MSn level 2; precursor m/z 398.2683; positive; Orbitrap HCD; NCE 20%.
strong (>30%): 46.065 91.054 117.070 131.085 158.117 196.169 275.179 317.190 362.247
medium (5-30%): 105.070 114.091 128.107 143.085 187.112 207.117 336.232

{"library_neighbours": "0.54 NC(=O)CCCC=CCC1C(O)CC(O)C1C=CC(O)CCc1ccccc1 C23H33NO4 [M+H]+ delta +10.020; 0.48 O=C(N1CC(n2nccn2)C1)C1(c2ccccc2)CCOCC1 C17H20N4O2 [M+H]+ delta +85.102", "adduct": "[M+H-H2O]+", "candidate_formulas": "C19H38N5O3P (+0.9 ppm), C25H37NO4 (-1.6 ppm), C16H39FN5O4P (-1.9 ppm), C20H40F3NO2S (-3.8 ppm); 19 CHNOPSFCl formulas within 5 ppm", "formula": "C25H37NO4", "precursor_ion": "C25H36NO3+", "fragments": "362.247 C25H32NO+; 131.085 C10H11+; 46.065 C2H8N+", "diagnostic_ions": "91.054 = benzyl/tropylium", "groups": "amide; alcohol; benzene ring", "smiles": "CCNC(=O)CCCC=CCC1C(O)CC(O)C1C=CC(O)CCc1ccccc1", "name": "Bimatoprost"}
